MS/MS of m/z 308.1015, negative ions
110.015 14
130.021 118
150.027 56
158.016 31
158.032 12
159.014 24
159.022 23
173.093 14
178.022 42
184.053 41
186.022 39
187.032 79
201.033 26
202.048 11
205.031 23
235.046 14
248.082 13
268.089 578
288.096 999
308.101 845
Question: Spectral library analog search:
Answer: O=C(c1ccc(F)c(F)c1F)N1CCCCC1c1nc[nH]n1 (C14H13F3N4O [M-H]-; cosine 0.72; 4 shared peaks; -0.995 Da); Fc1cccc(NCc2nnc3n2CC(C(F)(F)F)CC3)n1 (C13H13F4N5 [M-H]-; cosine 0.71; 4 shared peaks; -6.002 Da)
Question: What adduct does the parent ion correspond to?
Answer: [M-H]-
Question: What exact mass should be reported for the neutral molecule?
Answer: 309.1089
Question: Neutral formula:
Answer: C15H14F3N3O
Question: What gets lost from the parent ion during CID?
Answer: FH (hydrogen fluoride) to 288.096
Question: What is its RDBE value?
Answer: 9
Question: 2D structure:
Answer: O=C(c1c[nH]nc1-c1c(F)cccc1F)N1CCCC1CF
Question: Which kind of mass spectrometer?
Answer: Bruker timsTOF Pro 2
Question: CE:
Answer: stepped 20/40/60 eV
Question: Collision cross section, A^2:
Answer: 167.4
